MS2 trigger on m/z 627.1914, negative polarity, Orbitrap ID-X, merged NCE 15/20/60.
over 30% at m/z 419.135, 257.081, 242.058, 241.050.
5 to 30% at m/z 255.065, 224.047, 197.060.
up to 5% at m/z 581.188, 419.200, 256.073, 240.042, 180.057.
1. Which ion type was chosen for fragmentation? [M+HCOO]-
2. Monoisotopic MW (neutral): 582.1949
3. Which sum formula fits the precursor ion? C28H35O16-
4. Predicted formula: C27H34O14
5. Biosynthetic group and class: Shikimates and Phenylpropanoids > Stilbenoids
6. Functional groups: phenol, alcohol, methoxy, glycoside, benzene ring
7. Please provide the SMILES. COc1cc(C=Cc2cc(O)cc(OC3OC(CO)C(O)C(O)C3O)c2)ccc1OC1OC(CO)C(O)C(O)C1O
8. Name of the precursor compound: Gnetifolin K
9. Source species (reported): Gnetum gnemon
